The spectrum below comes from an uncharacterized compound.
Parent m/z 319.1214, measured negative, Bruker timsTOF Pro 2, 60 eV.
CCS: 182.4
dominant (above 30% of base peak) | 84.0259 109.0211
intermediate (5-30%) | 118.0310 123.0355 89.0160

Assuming [M-H]-, subtracting the adduct gives 319.1214 + 1.0073 = 320.1287 Da for the neutral.
Accurate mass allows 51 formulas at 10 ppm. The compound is C15H17FN4O3 (+0.6 ppm, 9 rings plus double bonds).
Here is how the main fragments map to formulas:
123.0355 C6H4FN2-, loss of C9H12N2O3
109.0211 C5H2FN2-, loss of C10H14N2O3
84.0259 C4H3FN-, loss of C11H13N3O3
Possible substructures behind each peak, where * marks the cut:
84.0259 *c1cc(F)c[nH]1
Structure: C1CC1c1noc(C2CN(C(=O)c3cc(F)c[nH]3)CC(C)O2)n1 (C15H17FN4O3).
